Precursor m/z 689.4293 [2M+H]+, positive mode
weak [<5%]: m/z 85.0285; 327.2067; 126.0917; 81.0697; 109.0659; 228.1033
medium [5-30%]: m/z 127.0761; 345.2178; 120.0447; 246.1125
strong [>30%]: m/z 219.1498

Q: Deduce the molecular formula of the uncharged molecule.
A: C20H28N2O3
Q: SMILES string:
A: O=C(CCC1CCCO1)Nc1ccc(C(=O)N2CCCCCC2)cc1
Q: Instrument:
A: Bruker timsTOF Pro 2
Q: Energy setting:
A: 60 eV
Q: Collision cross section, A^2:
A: 270.8
